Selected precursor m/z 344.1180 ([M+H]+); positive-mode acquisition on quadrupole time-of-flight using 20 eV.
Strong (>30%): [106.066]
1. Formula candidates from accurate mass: C16H17N5O2S (+1.2 ppm), C11H21NO11 (-2.1 ppm), C11H12F3N9O (-2.8 ppm), C9H20ClFN7O2P (+5.4 ppm), C13H19Cl2N7 (+8.2 ppm); 69 CHNOPSFCl formulas within 10 ppm
2. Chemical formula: C16H17N5O2S
3. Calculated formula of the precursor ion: C16H18N5O2S+
4. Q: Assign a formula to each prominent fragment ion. 106.066 C7H8N+
5. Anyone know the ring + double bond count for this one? 11
6. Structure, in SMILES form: COc1ccc(OC)c(-n2nnnc2SCCc2ccncc2)c1
